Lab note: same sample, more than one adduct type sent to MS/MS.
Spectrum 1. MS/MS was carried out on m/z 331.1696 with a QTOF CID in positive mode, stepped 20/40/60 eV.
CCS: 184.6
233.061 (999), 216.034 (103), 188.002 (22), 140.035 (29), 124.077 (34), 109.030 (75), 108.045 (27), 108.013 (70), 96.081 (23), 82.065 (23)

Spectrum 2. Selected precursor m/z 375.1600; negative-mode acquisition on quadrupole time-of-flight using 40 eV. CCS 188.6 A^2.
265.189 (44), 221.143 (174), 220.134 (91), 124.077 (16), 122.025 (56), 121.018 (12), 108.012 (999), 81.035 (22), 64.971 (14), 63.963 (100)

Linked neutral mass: 330.1623 from 331.1696 as [M+H]+, 330.1618 from 375.1600 as [M+HCOO]-
Question: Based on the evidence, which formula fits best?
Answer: C15H26N2O4S
Question: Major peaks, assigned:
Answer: from the [M+H]+ precursor, 233.061 C8H13N2O4S+; 216.034 C8H10NO4S+; 124.077 C7H10NO+; 108.013 C2H6NO2S+
Question: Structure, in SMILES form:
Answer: CCC(CC)(CC)NC(=O)c1cc(S(=O)(=O)N(C)C)oc1C
